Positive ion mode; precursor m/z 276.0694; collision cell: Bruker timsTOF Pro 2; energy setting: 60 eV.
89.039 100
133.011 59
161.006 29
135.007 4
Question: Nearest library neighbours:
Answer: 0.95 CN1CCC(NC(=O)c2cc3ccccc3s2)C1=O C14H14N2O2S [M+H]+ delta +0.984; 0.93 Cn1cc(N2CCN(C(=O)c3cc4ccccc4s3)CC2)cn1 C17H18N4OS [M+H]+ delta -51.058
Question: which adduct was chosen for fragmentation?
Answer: [M+H]+
Question: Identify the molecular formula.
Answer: C14H13NO3S
Question: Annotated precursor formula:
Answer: C14H14NO3S+
Question: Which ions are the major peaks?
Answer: 161.006 C9H5OS+; 133.011 C8H5S+
Question: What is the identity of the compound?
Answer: 1-(1-benzothiophene-2-carbonyl)pyrrolidine-3-carboxylic acid
Question: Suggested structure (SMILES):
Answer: c1ccc2cc(C(=O)N3CCC(C(=O)O)C3)sc2c1
